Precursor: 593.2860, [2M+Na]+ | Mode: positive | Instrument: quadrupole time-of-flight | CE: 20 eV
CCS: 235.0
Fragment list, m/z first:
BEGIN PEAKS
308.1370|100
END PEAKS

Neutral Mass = 285.1477
Formula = C16H19N3O2
Fragments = 308.1370 C16H19N3NaO2+
